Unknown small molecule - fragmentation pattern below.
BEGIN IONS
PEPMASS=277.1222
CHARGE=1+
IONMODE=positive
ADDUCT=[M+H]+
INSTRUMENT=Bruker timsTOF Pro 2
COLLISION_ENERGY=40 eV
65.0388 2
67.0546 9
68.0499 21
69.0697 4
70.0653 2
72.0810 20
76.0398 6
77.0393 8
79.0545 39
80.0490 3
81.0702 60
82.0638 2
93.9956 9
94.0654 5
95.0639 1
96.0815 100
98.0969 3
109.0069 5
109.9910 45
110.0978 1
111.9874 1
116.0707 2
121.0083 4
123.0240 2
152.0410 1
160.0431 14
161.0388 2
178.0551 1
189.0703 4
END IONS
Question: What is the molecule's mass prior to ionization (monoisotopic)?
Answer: 276.1144
Question: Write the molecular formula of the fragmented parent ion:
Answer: C11H21N2O4S+
Question: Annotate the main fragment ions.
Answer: 109.9910 CH4NO3S+; 96.0815 C6H10N+; 81.0702 C6H9+
Question: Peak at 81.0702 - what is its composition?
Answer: C6H9+
Question: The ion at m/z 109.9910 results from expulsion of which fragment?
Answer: C10H17NO
Question: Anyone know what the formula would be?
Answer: C11H20N2O4S
Question: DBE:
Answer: 3
Question: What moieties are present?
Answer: carboxylic acid; sulfonamide; piperidine; pyrrolidine
Question: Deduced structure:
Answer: CC(C)N(CC(=O)O)S(=O)(=O)N1CC2CCC1C2
